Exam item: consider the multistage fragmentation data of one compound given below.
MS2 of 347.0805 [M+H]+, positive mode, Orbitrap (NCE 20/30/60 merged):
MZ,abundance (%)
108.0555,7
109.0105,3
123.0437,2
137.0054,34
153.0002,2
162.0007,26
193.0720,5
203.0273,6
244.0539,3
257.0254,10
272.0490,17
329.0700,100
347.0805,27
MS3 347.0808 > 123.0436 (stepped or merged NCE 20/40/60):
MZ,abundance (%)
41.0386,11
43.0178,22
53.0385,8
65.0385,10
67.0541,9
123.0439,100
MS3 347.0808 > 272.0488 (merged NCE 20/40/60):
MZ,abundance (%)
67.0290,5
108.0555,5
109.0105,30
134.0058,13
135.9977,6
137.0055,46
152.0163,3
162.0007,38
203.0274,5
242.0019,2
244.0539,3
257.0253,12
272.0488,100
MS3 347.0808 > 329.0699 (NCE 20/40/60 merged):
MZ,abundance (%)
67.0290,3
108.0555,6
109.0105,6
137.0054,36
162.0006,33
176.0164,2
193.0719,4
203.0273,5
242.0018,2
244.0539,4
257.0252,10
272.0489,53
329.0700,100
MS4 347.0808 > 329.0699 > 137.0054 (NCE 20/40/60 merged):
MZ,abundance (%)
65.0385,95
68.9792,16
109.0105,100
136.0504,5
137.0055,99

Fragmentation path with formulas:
C15H15N4O4S+ -(C8H8N4O2S)-> C7H7O2+
C15H15N4O4S+ -(C2H5NO2)-> C13H10N3O2S+
C15H15N4O4S+ -(H2O)-> C15H13N4O3S+ -(C8H8N4O2)-> C7H5OS+
1. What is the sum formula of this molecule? C15H14N4O4S
2. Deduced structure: Cn1c(=O)c2nc(Sc3ccccc3C(=O)O)n(C)c2n(C)c1=O
